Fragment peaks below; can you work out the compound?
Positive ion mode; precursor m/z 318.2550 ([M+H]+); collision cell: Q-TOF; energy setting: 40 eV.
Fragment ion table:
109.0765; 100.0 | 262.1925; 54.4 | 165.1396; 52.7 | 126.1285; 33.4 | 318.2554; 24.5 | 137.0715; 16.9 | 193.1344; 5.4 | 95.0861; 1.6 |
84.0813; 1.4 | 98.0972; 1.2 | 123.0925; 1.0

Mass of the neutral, [M+H]+ basis: 318.2550 - 1.0073 = 317.2477 Da
10 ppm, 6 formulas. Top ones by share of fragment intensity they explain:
C16H32FN3O2 -0.4 ppm, 14%
C17H36NO2P -2.0 ppm, 14%
C19H31N3O +3.2 ppm, 100%
C16H35N3OS -7.4 ppm, 14%
C12H28FN9 +8.0 ppm, 71%
C19H31N3O was retained as the molecular formula: +3.2 ppm, RDBE 6, best fragment agreement.
Fragment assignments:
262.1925 C15H24N3O+, loss of butene (C4H8)
193.1344 C11H17N2O+, loss of C8H15N
165.1396 C10H17N2+, loss of C9H15NO
137.0715 C7H9N2O+, loss of C12H23N
126.1285 C8H16N+, loss of C11H16N2O
109.0765 C6H9N2+, loss of C13H23NO
Substructure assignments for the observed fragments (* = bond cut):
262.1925 *n1nc(C)c(CC(=O)N2CCCC(C3CC3)C2)c1C
193.1344 *C(=O)Cc1c(C)nn(CC(C)C)c1C
165.1396 *Cc1c(C)nn(CC(C)C)c1C
137.0715 *C(=O)Cc1c(C)nn(*)c1C
Taken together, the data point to Cc1nn(CC(C)C)c(C)c1CC(=O)N1CCCC(C2CC2)C1 (C19H31N3O).
